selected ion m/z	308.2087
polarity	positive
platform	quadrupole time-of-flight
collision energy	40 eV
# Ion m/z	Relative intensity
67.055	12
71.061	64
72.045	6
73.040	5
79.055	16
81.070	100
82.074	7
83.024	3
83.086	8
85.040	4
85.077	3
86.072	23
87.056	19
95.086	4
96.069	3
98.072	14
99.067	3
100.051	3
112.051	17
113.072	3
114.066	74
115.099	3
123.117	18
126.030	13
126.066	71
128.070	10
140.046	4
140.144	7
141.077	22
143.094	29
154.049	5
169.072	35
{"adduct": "[M+H]+", "formula": "C15H25N5O2", "precursor_ion": "C15H26N5O2+", "fragments": "126.066 C5H8N3O+, 114.066 C4H8N3O+, 81.070 C6H9+", "smiles": "CN(C)c1noc(CNC(=O)NC2CC2C2CCCCC2)n1"}
